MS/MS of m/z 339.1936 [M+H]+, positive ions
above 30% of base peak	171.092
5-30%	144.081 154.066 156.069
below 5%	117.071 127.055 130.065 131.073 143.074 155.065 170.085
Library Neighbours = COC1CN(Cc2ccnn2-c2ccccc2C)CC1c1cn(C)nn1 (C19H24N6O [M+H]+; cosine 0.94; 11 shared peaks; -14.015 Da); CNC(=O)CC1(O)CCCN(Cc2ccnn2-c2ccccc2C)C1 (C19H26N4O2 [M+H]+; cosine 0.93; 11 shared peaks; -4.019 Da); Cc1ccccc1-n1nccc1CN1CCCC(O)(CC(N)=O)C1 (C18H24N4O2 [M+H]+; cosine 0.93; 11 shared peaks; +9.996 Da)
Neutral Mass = 338.1855
Candidate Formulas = C18H22N6O (+2.4 ppm), C10H23F5N6O (+2.9 ppm), C14H30N2O5S (-3.6 ppm), C20H28F2S (-4.9 ppm), C19H27FO4 (-8.9 ppm); 35 CHNOPSFCl formulas within 10 ppm
Formula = C18H22N6O
Fragments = 171.092 C11H11N2+; 156.069 C10H8N2+; 154.066 C11H8N+
Smiles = COC1CN(Cc2ccnn2-c2ccccc2C)CC1c1c[nH]nn1
Instrument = Bruker timsTOF Pro 2
Collision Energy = 40 eV
Ccs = 177.1
